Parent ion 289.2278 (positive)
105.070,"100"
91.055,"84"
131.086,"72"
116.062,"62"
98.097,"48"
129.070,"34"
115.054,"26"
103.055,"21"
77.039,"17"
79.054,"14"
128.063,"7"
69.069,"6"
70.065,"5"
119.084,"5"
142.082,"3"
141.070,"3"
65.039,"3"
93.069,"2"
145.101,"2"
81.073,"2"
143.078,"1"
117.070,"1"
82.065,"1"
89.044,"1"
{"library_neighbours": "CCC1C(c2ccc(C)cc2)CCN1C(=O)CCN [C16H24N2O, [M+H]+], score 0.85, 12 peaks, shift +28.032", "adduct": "[M+H]+", "candidate_formulas": "C18H28N2O (+1.2 ppm), C16H33O2P (-4.5 ppm), C11H25FN8 (+6.6 ppm); 5 CHNOPSFCl formulas within 10 ppm", "formula": "C18H28N2O", "fragments": "131.086 C10H11+; 105.070 C8H9+; 91.055 C7H7+", "groups": "amide; primary amine; benzene ring; piperidine", "smiles": "Cc1ccc(CCCCC(=O)N2CCC(N)CC2C)cc1", "instrument": "Bruker timsTOF Pro 2", "collision_energy": "60 eV", "ccs": "169.9"}
